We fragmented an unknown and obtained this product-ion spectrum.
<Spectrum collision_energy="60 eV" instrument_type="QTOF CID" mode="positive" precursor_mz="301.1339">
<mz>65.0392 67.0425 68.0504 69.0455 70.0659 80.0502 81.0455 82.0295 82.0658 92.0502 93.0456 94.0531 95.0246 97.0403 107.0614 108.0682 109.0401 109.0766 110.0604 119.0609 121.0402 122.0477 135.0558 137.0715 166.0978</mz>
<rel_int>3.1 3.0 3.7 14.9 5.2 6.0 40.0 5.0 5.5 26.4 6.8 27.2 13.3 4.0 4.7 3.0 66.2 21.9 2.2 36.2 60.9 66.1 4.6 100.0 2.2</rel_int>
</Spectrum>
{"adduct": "[M+H]+", "formula": "C12H20N4O3S", "smiles": "CNS(=O)(=O)C1CCN(C(=O)c2cn[nH]c2C(C)C)C1"}
